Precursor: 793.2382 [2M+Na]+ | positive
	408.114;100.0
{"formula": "C20H17F2N3O3", "instrument": "Bruker timsTOF Pro 2", "collision_energy": "40 eV", "ccs": "269.6"}
